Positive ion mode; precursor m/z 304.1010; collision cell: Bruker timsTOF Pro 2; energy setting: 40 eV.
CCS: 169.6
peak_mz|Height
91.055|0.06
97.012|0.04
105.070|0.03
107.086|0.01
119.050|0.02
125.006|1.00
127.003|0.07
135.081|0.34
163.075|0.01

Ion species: [M+H]+
Monoisotopic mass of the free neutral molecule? 303.0929
Ion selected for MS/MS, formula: C16H18NO3S+
Major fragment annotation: 135.081 C9H11O+; 125.006 C6H5OS+; 97.012 C5H5S+; 91.055 C7H7+
Formula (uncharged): C16H17NO3S
Proposed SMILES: COC(=O)C(NC(=O)c1ccc(C)s1)c1ccc(C)cc1
